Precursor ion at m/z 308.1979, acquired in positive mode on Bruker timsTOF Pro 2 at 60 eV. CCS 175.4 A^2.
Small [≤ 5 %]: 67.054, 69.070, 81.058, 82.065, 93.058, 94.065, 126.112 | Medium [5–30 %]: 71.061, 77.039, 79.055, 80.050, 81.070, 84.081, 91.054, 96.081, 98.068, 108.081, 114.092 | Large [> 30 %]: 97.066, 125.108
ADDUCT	[M+H]+
FORMULA	C16H25N3O3
RDBE	6
SMILES	CC(=O)NC(c1nc(C2CCCCC2)no1)C1CCOCC1
